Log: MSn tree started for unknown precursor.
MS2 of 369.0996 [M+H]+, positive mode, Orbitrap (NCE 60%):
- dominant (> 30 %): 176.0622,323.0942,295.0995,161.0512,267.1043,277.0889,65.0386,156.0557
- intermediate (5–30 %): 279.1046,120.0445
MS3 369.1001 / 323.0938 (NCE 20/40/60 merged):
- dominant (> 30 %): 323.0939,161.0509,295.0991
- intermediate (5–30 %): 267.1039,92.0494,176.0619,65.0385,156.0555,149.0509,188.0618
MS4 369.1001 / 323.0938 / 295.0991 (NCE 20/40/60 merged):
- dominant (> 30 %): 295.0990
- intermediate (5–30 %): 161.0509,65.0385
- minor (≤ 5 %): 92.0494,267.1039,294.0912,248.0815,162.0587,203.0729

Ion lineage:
C18H14FN4O4+, minus CH2O2 gives C17H12FN4O2+, minus CO gives C16H12FN4O+
What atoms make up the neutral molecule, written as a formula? C18H13FN4O4
Translate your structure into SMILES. O=C(O)c1ccc(Nc2nc(Nc3cccc(C(=O)O)c3)ncc2F)cc1
